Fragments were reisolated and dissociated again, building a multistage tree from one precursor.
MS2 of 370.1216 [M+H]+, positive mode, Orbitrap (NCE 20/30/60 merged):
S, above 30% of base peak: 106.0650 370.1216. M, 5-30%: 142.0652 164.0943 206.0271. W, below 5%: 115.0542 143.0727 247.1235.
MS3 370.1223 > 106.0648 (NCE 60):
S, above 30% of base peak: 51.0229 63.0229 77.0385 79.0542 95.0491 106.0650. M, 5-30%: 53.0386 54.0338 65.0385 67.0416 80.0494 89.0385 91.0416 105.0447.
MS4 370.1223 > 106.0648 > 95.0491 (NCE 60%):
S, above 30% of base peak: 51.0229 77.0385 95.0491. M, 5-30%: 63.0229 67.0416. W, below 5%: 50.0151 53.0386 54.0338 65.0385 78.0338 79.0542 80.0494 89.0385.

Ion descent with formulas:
C19H20N3O3S+ -(C12H12N2O3S)-> C7H8N+
FORMULA	C19H19N3O3S
SMILES	CNC(=O)Cc1ccc(NS(=O)(=O)c2c(C)ccc3cccnc23)cc1
